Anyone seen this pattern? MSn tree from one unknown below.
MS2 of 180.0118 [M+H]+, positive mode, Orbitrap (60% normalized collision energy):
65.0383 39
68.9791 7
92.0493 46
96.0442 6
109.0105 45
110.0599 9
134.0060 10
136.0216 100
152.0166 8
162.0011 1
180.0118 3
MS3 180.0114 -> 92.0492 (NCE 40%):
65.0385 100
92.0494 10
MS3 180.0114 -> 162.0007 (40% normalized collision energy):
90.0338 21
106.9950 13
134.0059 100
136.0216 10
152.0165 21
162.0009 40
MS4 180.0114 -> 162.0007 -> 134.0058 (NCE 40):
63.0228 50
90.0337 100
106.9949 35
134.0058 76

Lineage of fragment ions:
C8H6NO2S+ -(H2O)-> C8H4NOS+ -(CO)-> C7H4NS+
formula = C8H5NO2S
smiles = OC(=O)c1cc2cccnc2s1
name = thieno[2,3-b]pyridine-2-carboxylic acid
